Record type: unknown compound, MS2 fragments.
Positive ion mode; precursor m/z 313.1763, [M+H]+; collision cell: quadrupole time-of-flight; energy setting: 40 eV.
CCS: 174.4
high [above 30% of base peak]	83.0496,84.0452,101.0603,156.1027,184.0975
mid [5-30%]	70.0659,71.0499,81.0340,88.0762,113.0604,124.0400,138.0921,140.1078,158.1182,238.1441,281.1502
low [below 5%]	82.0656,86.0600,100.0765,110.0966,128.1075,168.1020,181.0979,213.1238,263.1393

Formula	C15H24N2O5
Smiles	COC(=O)C1(CNC(=O)N2CC(C)OC3(CCOC3)C2)CC1
